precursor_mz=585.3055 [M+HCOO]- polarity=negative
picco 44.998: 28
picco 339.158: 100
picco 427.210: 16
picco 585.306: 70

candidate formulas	C26H51ClFN2O2PS (-1.6 ppm), C27H46FN4O2PS (+1.8 ppm), C19H45N10O4PS (-2.0 ppm), C32H44O7 (-2.6 ppm); 105 CHNOPSFCl formulas within 5 ppm
formula	C32H44O7
fragments	44.998 CHO2-
class	Lipids and lipid-like molecules > Steroids and steroid derivatives > Pregnane steroids
groups	ester, ketone, alcohol, steroid-type tetracycle
smiles	CC(C)C(=O)OCC(=O)C12OC(C3CCCCC3)OC1CC1C3CCC4=CC(=O)C=CC4(C)C3C(O)CC12C
name	Ciclesonide
instrument	Orbitrap ID-X
collision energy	NCE 15
